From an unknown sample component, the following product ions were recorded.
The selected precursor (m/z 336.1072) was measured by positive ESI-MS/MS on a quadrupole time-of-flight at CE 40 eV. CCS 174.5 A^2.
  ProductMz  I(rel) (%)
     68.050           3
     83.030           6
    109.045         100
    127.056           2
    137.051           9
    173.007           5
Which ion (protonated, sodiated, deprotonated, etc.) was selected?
[M+H]+
What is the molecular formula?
C17H18FNO3S
Proposed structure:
Cc1ccc(S(=O)(=O)N2CCC(Oc3ccccc3)C2)cc1F
